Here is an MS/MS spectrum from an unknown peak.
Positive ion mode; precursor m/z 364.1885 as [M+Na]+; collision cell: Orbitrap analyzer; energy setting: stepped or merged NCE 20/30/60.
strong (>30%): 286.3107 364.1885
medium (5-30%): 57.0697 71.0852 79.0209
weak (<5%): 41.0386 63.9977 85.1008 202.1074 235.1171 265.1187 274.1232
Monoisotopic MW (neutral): 341.1991
Which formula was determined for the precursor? C21H27NNaO3+
MS2 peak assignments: 85.1008 C6H13+, 71.0852 C5H11+, 57.0697 C4H9+
Which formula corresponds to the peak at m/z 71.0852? C5H11+
m/z 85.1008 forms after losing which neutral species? C15H14NNaO3
Any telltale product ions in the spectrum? 57.0697 = butyl cation
Predicted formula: C21H27NO3
RDBE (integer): 9
Predicted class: Organoheterocyclic compounds > Benzodioxoles
NP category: Alkaloids; Lysine alkaloids; Piperidine alkaloids
Which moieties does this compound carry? amide; benzene ring; piperidine
Canonical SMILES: O=C(C=CCCCCC=Cc1ccc2c(c1)OCO2)N1CCCCC1
So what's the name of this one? Pipernonaline
Typical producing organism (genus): Piper
